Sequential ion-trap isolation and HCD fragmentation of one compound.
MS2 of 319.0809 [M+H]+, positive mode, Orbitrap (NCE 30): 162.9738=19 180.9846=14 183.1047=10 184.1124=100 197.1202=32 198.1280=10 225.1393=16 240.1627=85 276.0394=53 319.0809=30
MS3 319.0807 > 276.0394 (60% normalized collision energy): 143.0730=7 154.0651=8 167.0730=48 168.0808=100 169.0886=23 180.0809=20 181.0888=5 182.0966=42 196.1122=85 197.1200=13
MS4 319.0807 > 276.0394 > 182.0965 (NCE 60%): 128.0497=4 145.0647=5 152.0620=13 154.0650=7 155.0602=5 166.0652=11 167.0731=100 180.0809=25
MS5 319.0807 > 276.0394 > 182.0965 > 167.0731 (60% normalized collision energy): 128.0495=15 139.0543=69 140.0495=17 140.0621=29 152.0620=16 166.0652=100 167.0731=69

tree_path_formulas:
C16H20BrN2+ -(C2H5N)-> C14H15BrN+ -(CH3Br)-> C13H12N+ -(CH3)-> C12H9N+
FORMULA: C16H19BrN2
SMILES: CCN1CCn2c3c(c4cc(Br)ccc42)CCCC31
NAME: Antidepressant agent 1
